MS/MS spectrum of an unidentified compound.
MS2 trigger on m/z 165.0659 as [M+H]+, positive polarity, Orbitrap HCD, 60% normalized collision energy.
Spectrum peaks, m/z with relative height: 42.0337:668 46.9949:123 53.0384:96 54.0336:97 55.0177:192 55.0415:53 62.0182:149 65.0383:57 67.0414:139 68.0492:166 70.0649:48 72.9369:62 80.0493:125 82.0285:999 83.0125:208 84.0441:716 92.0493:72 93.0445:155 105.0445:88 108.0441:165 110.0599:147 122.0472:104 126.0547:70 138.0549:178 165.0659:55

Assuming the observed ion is [M+H]+, M is 165.0659 - 1.0073 = 164.0586 Da.
Note: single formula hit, C8H8N2O2, err +0.3 ppm, RDBE 6 (window 5 ppm).
Candidate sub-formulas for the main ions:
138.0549 C7H8NO2+, loss of hydrogen cyanide (CHN)
110.0599 C6H8NO+, loss of C2HNO
108.0441 C6H6NO+, loss of C2H3NO
93.0445 C5H5N2+, loss of C3H4O2
80.0493 C5H6N+, loss of C3H3NO2
Identity: Ricinine, C8H8N2O2, structure COc1ccn(C)c(=O)c1C#N.
Anyone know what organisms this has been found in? Ricinus communis
